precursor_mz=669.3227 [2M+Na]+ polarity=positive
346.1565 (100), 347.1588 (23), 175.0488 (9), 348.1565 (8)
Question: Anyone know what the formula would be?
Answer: C16H25N3O2S
Question: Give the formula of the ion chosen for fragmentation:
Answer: C32H50N6NaO4S2+
Question: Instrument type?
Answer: Bruker timsTOF Pro 2
Question: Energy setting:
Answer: 60 eV
Question: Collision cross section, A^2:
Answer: 256.2
